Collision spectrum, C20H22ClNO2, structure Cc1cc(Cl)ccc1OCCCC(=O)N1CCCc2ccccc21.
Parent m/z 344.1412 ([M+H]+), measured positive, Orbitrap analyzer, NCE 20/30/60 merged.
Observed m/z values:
strong (>30%): 202.1226 [C13H16NO+]
medium (5-30%): 118.0651 [C8H8N+] 132.0444 [C8H6NO+] 132.0807 [C9H10N+] 134.0963 [C9H12N+] 160.0757 [C10H10NO+] 211.0522 [C11H12ClO2+] 344.1416 [C20H23ClNO2+]
